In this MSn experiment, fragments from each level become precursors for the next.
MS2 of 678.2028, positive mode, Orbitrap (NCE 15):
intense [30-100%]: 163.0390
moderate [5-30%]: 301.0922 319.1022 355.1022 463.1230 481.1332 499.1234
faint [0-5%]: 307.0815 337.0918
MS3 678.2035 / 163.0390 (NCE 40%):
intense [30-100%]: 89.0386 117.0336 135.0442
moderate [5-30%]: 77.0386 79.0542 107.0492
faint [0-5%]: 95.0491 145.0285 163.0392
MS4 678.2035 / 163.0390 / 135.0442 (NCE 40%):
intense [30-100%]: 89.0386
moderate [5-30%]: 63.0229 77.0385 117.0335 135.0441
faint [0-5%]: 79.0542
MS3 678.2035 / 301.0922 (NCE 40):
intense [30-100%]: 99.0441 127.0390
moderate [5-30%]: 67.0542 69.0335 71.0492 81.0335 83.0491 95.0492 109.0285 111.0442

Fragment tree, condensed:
C31H36NO16+, minus C22H29NO13 gives C9H7O3+, minus CO gives C8H7O2+
C31H36NO16+, minus C18H19NO8 gives C13H17O8+
Question: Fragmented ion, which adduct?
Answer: [M+NH4]+
Question: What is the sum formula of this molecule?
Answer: C31H32O16
Question: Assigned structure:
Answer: CC(O)(CC(=O)O)CC(=O)OC1C(OC(=O)C=Cc2ccc(O)c(O)c2)CC(O)(C(=O)O)CC1OC(=O)C=Cc1ccc(O)c(O)c1
